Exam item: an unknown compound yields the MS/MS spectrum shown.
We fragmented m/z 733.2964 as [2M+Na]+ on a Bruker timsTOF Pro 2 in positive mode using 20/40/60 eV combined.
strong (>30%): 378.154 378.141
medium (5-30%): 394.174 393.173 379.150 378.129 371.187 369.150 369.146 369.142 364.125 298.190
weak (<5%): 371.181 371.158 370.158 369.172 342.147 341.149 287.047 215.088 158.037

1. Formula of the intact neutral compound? C19H21N3O4
2. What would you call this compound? N-[2-hydroxy-3-(3-methylphenoxy)propyl]-1-methyl-2-oxo-2,3-dihydro-1H-1,3-benzodiazole-5-carboxamide
3. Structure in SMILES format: Cc1cccc(OCC(O)CNC(=O)c2ccc3c(c2)[nH]c(=O)n3C)c1
